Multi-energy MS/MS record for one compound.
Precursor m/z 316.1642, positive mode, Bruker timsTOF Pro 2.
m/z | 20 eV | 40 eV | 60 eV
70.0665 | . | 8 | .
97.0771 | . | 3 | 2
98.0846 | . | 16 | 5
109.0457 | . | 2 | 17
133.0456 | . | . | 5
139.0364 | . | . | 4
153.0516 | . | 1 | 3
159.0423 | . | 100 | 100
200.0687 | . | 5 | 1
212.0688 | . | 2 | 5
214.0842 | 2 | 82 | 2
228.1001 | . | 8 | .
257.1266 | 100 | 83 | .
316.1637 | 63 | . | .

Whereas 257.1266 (C13H16F3N2+) is the most intense fragment under gentle conditions, 159.0423 (C8H6F3+) prevails under harsh ones.
1. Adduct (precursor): [M+H]+
2. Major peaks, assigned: 257.1266 C13H16F3N2+, 214.0842 C11H11F3N+, 159.0423 C8H6F3+, 98.0846 C5H10N2+
3. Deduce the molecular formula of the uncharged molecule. C15H20F3N3O
4. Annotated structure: NC(=O)CCN1CCN(Cc2cccc(C(F)(F)F)c2)CC1
